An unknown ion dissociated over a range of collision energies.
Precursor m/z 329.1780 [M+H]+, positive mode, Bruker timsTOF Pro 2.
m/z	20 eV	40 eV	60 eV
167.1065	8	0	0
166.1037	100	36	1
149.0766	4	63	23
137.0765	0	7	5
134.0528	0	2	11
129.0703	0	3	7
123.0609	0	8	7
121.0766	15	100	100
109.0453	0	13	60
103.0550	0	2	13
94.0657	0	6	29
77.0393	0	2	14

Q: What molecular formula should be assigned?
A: C18H21FN4O
Q: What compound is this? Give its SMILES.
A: CC1c2ccc(F)cc2CCN1C(=O)NC1CCc2cn[nH]c2C1
Q: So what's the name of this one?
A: 6-fluoro-1-methyl-N-(4,5,6,7-tetrahydro-1H-indazol-6-yl)-1,2,3,4-tetrahydroisoquinoline-2-carboxamide
